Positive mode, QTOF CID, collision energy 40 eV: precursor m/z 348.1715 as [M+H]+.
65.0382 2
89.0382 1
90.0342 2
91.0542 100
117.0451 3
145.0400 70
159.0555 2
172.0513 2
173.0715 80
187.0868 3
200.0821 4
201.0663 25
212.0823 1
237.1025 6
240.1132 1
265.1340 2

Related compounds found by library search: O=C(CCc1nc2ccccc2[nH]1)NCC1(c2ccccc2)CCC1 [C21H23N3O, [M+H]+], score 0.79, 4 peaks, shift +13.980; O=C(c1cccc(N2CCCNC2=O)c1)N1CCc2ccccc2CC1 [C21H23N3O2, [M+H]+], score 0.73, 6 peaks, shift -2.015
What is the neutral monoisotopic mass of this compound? 347.1634
Which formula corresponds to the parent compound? C21H21N3O2
Proposed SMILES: CCn1nc(C(=O)N(Cc2ccccc2)C2CC2)c(=O)c2ccccc21
